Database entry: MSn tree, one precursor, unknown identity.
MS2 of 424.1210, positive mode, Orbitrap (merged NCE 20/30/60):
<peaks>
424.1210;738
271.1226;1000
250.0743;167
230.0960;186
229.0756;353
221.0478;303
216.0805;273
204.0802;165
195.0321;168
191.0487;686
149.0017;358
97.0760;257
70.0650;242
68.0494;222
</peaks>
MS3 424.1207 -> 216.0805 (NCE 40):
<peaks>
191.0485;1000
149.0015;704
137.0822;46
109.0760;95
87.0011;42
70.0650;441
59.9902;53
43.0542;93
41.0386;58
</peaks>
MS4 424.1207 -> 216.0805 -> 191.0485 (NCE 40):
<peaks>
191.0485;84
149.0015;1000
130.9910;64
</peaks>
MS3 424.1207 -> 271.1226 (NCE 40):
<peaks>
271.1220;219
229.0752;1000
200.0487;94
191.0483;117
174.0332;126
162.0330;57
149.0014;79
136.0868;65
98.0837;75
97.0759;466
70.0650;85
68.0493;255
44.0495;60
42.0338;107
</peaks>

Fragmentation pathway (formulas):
C18H23ClN5O3S+ -(C7H4ClNO)-> C11H19N4O2S+
1. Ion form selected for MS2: [M+H]+
2. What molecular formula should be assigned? C18H22ClN5O3S
3. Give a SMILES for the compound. CC(C)n1cnc(S(=O)(=O)N(C)C2CN(Cc3noc4ccc(Cl)cc34)C2)c1
